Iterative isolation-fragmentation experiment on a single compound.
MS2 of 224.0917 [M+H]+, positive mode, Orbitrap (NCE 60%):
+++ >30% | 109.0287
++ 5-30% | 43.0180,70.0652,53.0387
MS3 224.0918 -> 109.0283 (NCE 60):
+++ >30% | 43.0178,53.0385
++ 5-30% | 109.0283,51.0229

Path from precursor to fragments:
C11H14NO4+ -(C5H9NO2)-> C6H5O2+
1. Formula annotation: C11H13NO4
2. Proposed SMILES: Cc1occc1C(=O)NC1(C(=O)O)CCC1
